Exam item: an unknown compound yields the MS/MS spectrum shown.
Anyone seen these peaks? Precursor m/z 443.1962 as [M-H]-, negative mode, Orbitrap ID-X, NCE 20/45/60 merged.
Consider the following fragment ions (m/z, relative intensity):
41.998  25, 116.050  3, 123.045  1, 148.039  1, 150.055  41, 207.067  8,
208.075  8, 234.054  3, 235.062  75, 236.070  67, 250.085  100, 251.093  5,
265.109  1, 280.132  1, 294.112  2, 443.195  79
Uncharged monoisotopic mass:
444.2049
Write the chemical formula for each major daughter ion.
250.085 C16H12NO2-; 150.055 C8H8NO2-; 41.998 CNO-
Precursor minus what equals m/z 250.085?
C11H15NO2
Empirical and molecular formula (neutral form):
C27H28N2O4
List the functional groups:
amide; methoxy; benzene ring; indole
Annotation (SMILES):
CCOc1ccc(C(CNC(=O)c2ccc(OC)cc2)c2c[nH]c3ccccc23)cc1OC
